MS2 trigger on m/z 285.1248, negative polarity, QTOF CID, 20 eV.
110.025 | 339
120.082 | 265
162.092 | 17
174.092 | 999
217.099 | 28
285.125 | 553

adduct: [M-H]-
formula: C16H18N2O3
fragments: 174.092 C11H12NO-, 120.082 C8H10N-, 110.025 C5H4NO2-
smiles: c1(C(=O)NCCC(=O)Nc2cccc(CC)c2)ccco1
name: N-(3-ethylphenyl)-3-[(furan-2-yl)formamido]propanamide
